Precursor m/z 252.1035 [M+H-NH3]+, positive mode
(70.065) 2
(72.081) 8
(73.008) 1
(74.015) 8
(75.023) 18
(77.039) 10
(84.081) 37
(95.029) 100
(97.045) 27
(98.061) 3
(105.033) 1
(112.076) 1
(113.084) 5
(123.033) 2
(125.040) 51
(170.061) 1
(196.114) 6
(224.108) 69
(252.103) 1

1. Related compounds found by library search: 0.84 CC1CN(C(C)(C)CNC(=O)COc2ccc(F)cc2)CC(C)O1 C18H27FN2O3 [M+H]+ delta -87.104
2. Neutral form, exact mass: 268.1223
3. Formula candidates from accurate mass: C13H17FN2O3 (+1.7 ppm), C11H19F3N2S (+2.5 ppm), C9H16N8S (+3.4 ppm), C11H14F2N6 (-7.6 ppm), C11H17ClN6 (+9.1 ppm); 20 CHNOPSFCl formulas within 10 ppm
4. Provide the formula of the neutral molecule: C13H17FN2O3
5. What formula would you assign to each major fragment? 224.108 C12H15FNO2+; 125.040 C7H6FO+; 97.045 C6H6F+; 95.029 C6H4F+; 84.081 C5H10N+; 77.039 C6H5+; 75.023 C6H3+; 72.081 C4H10N+
6. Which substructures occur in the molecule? amide; benzene ring; aryl fluoride
7. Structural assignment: CC(C)(CNC(=O)COc1cccc(F)c1)C(N)=O
8. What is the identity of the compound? 3-[2-(3-fluorophenoxy)acetamido]-2,2-dimethylpropanamide
9. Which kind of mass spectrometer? Bruker timsTOF Pro 2
10. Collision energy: stepped 20/40/60 eV
11. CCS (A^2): 157.7
